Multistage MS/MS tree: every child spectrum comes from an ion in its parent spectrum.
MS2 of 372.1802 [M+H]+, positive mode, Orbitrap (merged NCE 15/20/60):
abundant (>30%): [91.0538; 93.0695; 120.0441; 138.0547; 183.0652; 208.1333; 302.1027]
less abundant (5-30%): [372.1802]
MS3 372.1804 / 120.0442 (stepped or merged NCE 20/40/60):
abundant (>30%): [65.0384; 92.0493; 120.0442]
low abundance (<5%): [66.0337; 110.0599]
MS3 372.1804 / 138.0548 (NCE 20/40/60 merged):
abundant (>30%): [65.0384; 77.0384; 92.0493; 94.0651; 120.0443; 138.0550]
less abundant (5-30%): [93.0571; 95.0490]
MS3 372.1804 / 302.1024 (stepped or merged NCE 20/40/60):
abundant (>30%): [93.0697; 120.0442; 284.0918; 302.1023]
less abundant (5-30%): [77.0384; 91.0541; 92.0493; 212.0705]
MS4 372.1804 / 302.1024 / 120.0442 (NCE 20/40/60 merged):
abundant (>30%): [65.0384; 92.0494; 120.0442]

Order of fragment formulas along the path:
C21H26NO5+, minus C14H20O4 gives C7H6NO+
C21H26NO5+, minus C14H18O3 gives C7H8NO2+
C21H26NO5+, minus C5H10 gives C16H16NO5+, minus C9H10O4 gives C7H6NO+
{"formula": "C21H25NO5", "smiles": "O=C(OCCCCC)c1ccc(NC(=O)C2C3CC4OC(=O)C2C4C3)cc1", "name": "pentyl 4-{[(2-oxohexahydro-2H-3,5-methanocyclopenta[b]furan-7-yl)carbonyl]amino}benzoate"}
